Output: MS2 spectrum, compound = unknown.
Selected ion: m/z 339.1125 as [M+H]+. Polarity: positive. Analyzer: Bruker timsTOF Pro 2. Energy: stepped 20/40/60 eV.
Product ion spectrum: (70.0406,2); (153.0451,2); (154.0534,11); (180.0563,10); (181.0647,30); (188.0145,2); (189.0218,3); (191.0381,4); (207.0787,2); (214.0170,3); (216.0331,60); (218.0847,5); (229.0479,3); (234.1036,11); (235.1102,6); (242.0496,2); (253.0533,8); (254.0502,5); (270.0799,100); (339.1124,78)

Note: [M+H]+ assumed; M = 339.1125 - 1.0073 = 338.1052 Da.
Mass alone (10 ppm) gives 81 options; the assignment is C17H15ClN6, error +1.6 ppm, RDBE 13.
Fragment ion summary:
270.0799 C15H13ClN3+, loss of C2H3N3
253.0533 C15H10ClN2+, loss of C2H6N4
235.1102 C15H13N3+, loss of C2H3ClN3
234.1036 C15H12N3+, loss of C2H4ClN3
216.0331 C11H7ClN3+, loss of C6H9N3
180.0563 C11H6N3+, loss of C6H10ClN3
154.0534 C10H6N2+, loss of C7H10ClN4
Fragment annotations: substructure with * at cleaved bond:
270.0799 *C1CCN(c2c(C#N)cnc3ccc(Cl)cc23)CC1
235.1102 *c1ccc2ncc(C#N)c(N3CCC(*)CC3)c2c1
234.1036 *c1ccc2ncc(C#N)c(N3CCC(*)CC3)c2c1
154.0534 *c1ccc2ncc(C#N)c(*)c2c1
Output: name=6-chloro-4-[4-(1H-1,2,4-triazol-1-yl)piperidin-1-yl]quinoline-3-carbonitrile; formula=C17H15ClN6; smiles=N#Cc1cnc2ccc(Cl)cc2c1N1CCC(n2cncn2)CC1
